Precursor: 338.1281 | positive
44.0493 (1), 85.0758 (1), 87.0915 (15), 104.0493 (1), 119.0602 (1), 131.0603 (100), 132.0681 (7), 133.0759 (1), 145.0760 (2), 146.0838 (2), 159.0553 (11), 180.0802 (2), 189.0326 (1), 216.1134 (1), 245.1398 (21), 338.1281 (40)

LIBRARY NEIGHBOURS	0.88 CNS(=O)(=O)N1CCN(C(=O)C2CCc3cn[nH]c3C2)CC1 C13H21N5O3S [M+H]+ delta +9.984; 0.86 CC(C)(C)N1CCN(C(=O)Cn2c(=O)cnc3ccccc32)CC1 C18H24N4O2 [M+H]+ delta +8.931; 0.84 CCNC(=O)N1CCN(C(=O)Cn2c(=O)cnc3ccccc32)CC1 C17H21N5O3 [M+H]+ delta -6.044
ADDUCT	[M+H]+
CANDIDATE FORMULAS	C14H19N5O3S (-0.1 ppm), C15H12FN9 (+2.5 ppm), C9H19F4N5O2S (+3.8 ppm); 29 CHNOPSFCl formulas within 5 ppm
FORMULA	C14H19N5O3S
FRAGMENTS	245.1398 C13H17N4O+; 131.0603 C8H7N2+; 87.0915 C4H11N2+
GROUPS	amide, sulfonamide, pyridine, piperazine
SMILES	CNS(=O)(=O)N1CCN(C(=O)Cc2c[nH]c3ncccc23)CC1
INSTRUMENT	Orbitrap ID-X
COLLISION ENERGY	stepped or merged NCE 15/20/30/60
